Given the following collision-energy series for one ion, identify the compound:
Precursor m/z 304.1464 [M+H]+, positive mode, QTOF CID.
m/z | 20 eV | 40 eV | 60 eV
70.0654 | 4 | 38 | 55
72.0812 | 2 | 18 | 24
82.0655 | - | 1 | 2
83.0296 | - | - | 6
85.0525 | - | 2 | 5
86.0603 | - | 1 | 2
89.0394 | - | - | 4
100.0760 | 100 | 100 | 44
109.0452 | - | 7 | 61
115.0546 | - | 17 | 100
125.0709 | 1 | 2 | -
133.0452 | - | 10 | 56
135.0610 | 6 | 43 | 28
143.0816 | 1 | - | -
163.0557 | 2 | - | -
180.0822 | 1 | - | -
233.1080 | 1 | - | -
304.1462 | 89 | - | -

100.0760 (C5H10NO+) is most intense at low collision energy but is overtaken by 115.0546 (C9H7+) at high collision energy.
1. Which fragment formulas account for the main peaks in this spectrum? 135.0610 C9H8F+; 133.0452 C9H6F+; 115.0546 C9H7+; 109.0452 C7H6F+; 100.0760 C5H10NO+; 72.0812 C4H10N+; 70.0654 C4H8N+
2. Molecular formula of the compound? C16H18FN3O2
3. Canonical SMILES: CN1CCOC(c2noc(C3(c4ccccc4F)CC3)n2)C1
4. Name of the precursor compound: 2-{5-[1-(2-fluorophenyl)cyclopropyl]-1,2,4-oxadiazol-3-yl}-4-methylmorpholine
